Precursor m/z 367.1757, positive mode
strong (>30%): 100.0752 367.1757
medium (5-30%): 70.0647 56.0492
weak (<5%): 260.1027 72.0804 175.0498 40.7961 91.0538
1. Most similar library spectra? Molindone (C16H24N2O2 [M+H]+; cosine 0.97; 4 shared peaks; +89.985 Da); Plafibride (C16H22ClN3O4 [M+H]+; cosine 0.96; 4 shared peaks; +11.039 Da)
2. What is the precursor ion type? [M+H]+
3. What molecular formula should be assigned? C20H22N4O3
4. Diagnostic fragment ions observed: 100.0752 = methylene-morpholinium
5. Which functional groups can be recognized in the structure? tertiary amine, urea, benzene ring, morpholine
6. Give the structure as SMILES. O=C(NCc1ccccc1)Nc1ccc2onc(CN3CCOCC3)c2c1
7. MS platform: Orbitrap ID-X
8. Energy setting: stepped or merged NCE 20/30/60
